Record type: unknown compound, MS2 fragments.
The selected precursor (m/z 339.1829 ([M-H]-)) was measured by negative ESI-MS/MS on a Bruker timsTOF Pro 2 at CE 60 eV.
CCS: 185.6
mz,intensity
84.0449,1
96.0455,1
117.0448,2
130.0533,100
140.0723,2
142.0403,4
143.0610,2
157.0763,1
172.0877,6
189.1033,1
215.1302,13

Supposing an [M-H]- ion, M works out to 339.1829 + 1.0073 = 340.1902 Da.
Formula: C19H24N4O2, +0.7 ppm, RDBE 10 (one of 37 candidates at 10 ppm).
Here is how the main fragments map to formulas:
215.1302 C12H15N4-, loss of C7H8O2
172.0877 C10H10N3-, loss of C9H13NO2
142.0403 C8H4N3-, loss of C11H19NO2
130.0533 C8H6N2-, loss of C11H17N2O2
Spectrum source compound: O=C(C1CC2CCC1O2)N1CCN(Cc2nc3ccccc3[nH]2)CC1, C19H24N4O2.
